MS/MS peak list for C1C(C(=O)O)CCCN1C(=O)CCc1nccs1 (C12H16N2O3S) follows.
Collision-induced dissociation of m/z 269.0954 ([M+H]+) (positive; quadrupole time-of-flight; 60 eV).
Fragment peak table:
Intense [> 30 %]: 112.022 [C5H6NS+],98.006 [C4H4NS+]
Moderate [5–30 %]: 140.017 [C6H6NOS+]
Faint [≤ 5 %]: 86.007 [C3H4NS+],84.081 [C5H10N+]
CCS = 156.6
